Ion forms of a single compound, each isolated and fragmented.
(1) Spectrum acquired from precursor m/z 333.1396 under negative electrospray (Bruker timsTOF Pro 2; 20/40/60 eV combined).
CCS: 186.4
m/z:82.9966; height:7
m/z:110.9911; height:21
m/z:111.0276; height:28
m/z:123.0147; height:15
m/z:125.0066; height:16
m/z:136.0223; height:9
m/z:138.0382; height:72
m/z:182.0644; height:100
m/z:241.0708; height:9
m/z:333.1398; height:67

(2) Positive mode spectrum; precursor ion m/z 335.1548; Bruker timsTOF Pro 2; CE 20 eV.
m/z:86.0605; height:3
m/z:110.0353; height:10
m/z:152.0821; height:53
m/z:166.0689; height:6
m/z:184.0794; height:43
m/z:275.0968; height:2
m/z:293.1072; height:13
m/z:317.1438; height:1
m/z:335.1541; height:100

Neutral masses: 334.1469 from 333.1396 as [M-H]-, 334.1475 from 335.1548 as [M+H]+.
Q: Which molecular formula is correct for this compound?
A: C16H22N4O2S
Q: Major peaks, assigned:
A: from the [M-H]- precursor, 182.0644 C9H12NOS-; 138.0382 C7H8NS-; 125.0066 C6H5OS-; 111.0276 C6H7S-; 110.9911 C5H3OS-
Q: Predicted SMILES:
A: CC1CN(C(=O)Nc2cnn(C(C)C)c2)CC(c2ccsc2)O1
Q: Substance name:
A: 2-methyl-N-[1-(propan-2-yl)-1H-pyrazol-4-yl]-6-(thiophen-3-yl)morpholine-4-carboxamide
